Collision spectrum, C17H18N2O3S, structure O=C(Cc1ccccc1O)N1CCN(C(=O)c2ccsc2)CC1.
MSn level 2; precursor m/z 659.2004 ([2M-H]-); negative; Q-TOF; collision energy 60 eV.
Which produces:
# Ion m/z,I,Ion
82.996,82,C4H3S-
133.030,1000,C8H5O2-
195.060,277,C9H11N2OS-
CCS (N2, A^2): 231.2
